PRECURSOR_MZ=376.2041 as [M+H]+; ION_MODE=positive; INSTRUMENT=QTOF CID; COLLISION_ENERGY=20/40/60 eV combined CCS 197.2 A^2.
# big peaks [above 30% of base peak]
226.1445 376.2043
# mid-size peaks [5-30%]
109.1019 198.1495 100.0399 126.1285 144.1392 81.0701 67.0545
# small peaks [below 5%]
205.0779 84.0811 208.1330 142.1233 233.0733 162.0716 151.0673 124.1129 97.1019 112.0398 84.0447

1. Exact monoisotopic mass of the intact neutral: 375.1958
2. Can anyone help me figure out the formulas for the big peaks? 198.1495 C11H20NO2+; 144.1392 C8H18NO+; 126.1285 C8H16N+; 109.1019 C8H13+; 81.0701 C6H9+
3. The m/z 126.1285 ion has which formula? C8H16N+
4. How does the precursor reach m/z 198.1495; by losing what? C9H7FN2O
5. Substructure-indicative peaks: 84.0811 = tetrahydropyridinium (piperidine type)
6. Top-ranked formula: C20H26FN3O3
7. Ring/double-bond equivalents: 9
8. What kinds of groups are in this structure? amide, alcohol, benzene ring, piperidine, aryl fluoride
9. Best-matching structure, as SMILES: CCC1(CO)CCN(C(=O)CCc2nc(-c3ccc(F)c(C)c3)no2)CC1
10. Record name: 1-[4-ethyl-4-(hydroxymethyl)piperidin-1-yl]-3-[3-(4-fluoro-3-methylphenyl)-1,2,4-oxadiazol-5-yl]propan-1-one
